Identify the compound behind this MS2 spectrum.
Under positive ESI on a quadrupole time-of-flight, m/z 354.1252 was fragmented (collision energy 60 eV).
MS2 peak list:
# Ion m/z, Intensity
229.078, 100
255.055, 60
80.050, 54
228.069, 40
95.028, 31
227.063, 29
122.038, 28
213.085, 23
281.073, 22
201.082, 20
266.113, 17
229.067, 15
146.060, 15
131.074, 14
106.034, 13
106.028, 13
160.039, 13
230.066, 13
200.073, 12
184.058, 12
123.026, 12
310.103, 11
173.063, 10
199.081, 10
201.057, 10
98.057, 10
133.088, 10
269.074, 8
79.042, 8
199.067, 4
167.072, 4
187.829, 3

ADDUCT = [M+H]+
FORMULA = C19H16FN3O3
SMILES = O=C1CC(C(=O)Nc2ccc3nc(-c4ccc(F)cc4)oc3c2)CCN1
NAME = N-[2-(4-fluorophenyl)-1,3-benzoxazol-6-yl]-2-oxopiperidine-4-carboxamide
